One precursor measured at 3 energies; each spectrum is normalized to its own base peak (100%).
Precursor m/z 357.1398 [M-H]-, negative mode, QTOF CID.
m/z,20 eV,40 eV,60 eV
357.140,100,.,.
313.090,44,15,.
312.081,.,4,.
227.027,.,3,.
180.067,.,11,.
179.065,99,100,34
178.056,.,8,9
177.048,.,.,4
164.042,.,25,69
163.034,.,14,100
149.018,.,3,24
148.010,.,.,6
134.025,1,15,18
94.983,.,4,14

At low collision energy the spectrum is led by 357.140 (C18H21N4O2S-); at high energy, 163.034 (C8H7N2S-) takes over.
1. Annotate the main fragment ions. 313.090 C16H15N3O2S-; 179.065 C9H11N2S-; 164.042 C8H8N2S-; 163.034 C8H7N2S-; 149.018 C7H5N2S-; 134.025 C7H4NO2-
2. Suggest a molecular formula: C18H22N4O2S
3. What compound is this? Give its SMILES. CC(C)c1nn(C)c2sc(C(=O)Nc3ccc(OCCN)cc3)cc12
